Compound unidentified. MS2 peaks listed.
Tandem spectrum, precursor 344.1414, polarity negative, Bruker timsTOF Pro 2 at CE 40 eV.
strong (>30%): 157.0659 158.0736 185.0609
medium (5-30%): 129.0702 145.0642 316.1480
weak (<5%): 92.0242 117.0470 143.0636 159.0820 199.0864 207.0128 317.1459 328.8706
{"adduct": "[M-H]-", "neutral_mass": "345.1477", "precursor_ion": "C21H18N3O2-", "fragments": "316.1480 C20H18N3O-; 185.0609 C12H9O2-; 158.0736 C9H8N3-; 157.0659 C11H9O-; 143.0636 C9H7N2-", "neutral_losses": "CO (carbon monoxide) to 316.1480", "formula": "C21H19N3O2", "rdbe": "14", "groups": "aniline nitrogen; benzene ring; pyrazole", "smiles": "N(Cc1cc(=O)oc2cc(CC)ccc12)c1ccn(-c2ccccc2)n1"}
